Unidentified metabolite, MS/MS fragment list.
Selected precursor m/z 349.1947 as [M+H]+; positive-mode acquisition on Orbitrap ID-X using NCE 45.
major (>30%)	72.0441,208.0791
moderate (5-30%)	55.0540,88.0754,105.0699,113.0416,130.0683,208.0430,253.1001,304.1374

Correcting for [M+H]+, the parent compound comes out at 349.1947 - 1.0073 = 348.1874 Da.
Candidate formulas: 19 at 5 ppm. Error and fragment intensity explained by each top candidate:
C19H28N2O2S +0.8 ppm, 100%
C11H24N8O5 +1.3 ppm, 83%
C9H26F2N8O2S +1.9 ppm, 85%
C16H29FN2O3S -2.5 ppm, 64%
Given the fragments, C19H28N2O2S is the most plausible formula (+0.8 ppm; RDBE 7).
How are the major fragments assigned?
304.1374 C17H22NO2S+, loss of dimethylamine or ethylamine (C2H7N)
253.1001 C12H17N2O2S+, loss of C7H12
208.0791 C11H14NOS+, loss of C8H15NO
208.0430 C10H10NO2S+, loss of C9H19N
72.0441 C3H6NO+, loss of C16H23NOS
55.0540 C4H7+, loss of C15H22N2O2S
Observed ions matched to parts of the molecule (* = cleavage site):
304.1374 *C(=O)c1cc2c(s1)CCC(C(=O)NC1CCCCCC1)C2
253.1001 *NC(=O)C1CCc2sc(C(=O)N(C)C)cc2C1
208.0791 *C1CCc2sc(C(=O)N(C)C)cc2C1
208.0430 *NC(=O)C1CCc2sc(C(*)=O)cc2C1
Annotated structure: N5-CYCLOHEPTYL-N2,N2-DIMETHYL-4,5,6,7-TETRAHYDRO-1-BENZOTHIOPHENE-2,5-DICARBOXAMIDE (C19H28N2O2S), CN(C)C(=O)c1cc2c(s1)CCC(C(=O)NC1CCCCCC1)C2
